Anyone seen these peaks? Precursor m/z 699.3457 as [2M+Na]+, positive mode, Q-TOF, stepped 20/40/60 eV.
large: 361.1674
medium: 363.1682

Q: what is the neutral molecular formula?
C16H26N4O2S
